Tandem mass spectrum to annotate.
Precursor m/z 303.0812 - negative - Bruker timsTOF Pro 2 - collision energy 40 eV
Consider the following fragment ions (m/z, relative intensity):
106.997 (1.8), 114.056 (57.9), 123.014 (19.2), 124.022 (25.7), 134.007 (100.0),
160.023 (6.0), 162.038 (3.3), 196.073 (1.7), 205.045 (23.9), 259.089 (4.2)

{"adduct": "[M-H]-", "formula": "C15H16N2O3S", "smiles": "C1C(C(=O)O)CCN1C(=O)CCc1nc2ccccc2s1"}
